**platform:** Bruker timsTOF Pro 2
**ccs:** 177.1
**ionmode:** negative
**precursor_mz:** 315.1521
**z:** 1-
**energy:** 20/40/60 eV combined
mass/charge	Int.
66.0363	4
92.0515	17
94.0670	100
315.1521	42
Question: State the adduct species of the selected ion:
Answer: [M-H]-
Question: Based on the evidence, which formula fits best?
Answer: C18H21FN2O2
Question: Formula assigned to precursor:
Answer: C18H20FN2O2-
Question: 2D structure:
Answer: N#CC1(C(=O)NCC2CCOC2c2ccc(F)cc2)CCCC1
